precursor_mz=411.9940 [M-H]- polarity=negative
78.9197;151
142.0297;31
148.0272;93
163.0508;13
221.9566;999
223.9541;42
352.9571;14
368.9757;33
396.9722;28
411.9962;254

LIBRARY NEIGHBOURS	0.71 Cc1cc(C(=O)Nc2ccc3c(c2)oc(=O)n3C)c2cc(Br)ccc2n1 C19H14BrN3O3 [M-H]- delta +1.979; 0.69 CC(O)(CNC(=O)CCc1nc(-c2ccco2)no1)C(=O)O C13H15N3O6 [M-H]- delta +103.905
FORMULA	C18H12BrN3O4
FRAGMENTS	221.9566 C9H5BrNO-; 148.0272 C7H4N2O2-; 142.0297 C9H4NO-; 78.9197 Br-
GROUPS	amide; benzene ring; pyridine; aryl bromide
SMILES	Cn1c(=O)oc2cc(NC(=O)c3c(O)cnc4c(Br)cccc34)ccc21
INSTRUMENT	Bruker timsTOF Pro 2
COLLISION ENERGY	40 eV
CCS	186.2
